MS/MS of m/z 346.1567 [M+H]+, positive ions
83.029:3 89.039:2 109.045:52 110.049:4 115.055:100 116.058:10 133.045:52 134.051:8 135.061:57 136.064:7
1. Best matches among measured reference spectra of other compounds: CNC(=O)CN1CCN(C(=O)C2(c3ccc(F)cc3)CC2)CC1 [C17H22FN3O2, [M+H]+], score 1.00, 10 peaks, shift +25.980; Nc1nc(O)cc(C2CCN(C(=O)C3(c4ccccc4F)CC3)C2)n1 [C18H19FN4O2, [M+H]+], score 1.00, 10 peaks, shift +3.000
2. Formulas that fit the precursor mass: C19H24NO3P (+0.1 ppm), C12H28ClN3O4S (+1.5 ppm), C18H20FN3O3 (+1.6 ppm), C10H21F2N5O6 (+9.9 ppm); 59 CHNOPSFCl formulas within 10 ppm
3. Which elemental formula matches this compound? C18H20FN3O3
4. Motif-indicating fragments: 109.045 = fluorobenzyl
5. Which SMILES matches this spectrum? Cc1nnc(C2CN(C(=O)C3(c4ccccc4F)CC3)CC(C)O2)o1
6. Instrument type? Bruker timsTOF Pro 2
7. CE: 60 eV
8. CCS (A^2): 173.9
